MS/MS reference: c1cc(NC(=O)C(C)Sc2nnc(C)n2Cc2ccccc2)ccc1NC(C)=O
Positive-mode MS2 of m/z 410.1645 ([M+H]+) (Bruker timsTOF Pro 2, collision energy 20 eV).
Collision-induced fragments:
Intense: 260.085 [C13H14N3OS+] / 410.165 [C21H24N5O2S+] | Moderate: 91.054 [C7H7+] / 170.039 [C6H8N3OS+] / 232.091 [C12H14N3S+] / 241.134 / 262.082 | Faint: 142.043 [C5H8N3S+] / 205.098 [C11H13N2O2+] / 206.076 [C10H12N3S+] / 392.153 [C21H22N5OS+]
CCS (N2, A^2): 204.7
